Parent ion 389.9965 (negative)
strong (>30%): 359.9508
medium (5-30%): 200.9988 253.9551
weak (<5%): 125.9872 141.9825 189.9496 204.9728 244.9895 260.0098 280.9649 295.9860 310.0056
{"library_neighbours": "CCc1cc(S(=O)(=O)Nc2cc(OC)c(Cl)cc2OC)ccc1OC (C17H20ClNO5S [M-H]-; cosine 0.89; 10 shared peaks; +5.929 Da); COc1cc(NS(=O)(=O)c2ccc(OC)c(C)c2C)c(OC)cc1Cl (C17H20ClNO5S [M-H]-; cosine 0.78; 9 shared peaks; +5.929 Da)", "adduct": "[M-H]-", "candidate_formulas": "C12H6ClF4N7S (+2.0 ppm), C15H15Cl2NO5S (-2.6 ppm), C9H14Cl2F3NO8 (-2.8 ppm), C19H3F6NO2 (-7.7 ppm); 187 CHNOPSFCl formulas within 10 ppm", "formula": "C15H15Cl2NO5S", "fragments": "359.9508 C13H8Cl2NO5S-", "groups": "methoxy; aniline nitrogen; sulfonamide; benzene ring; aryl chloride", "smiles": "COc1cc(S(=O)(=O)Nc2cc(OC)c(Cl)cc2OC)ccc1Cl", "instrument": "Bruker timsTOF Pro 2", "collision_energy": "40 eV", "ccs": "185.1"}
